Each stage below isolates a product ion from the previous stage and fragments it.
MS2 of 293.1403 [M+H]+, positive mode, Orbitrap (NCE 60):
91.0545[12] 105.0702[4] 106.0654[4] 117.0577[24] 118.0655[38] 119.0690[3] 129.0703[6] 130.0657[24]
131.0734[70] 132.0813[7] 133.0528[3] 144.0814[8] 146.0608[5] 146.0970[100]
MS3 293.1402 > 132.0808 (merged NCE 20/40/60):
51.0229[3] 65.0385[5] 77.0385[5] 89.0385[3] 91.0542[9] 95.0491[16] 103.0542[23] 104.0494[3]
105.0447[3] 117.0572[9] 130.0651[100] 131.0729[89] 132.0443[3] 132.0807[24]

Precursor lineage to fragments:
C17H17N4O+ -(C8H7N3O)-> C9H10N+
1. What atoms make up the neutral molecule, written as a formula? C17H16N4O
2. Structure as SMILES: CC1Cc2ccccc2N1C(=O)Cn1nnc2ccccc21
